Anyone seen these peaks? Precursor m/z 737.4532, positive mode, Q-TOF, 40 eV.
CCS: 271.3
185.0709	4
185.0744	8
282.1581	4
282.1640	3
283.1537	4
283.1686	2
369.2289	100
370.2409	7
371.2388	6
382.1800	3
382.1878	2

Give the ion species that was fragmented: [2M+H]+
Identify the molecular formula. C21H28N4O2
What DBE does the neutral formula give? 10
Connectivity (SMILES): O=C(c1cnn(Cc2ccccc2)c1)N1CCC(CN2CCOCC2)CC1
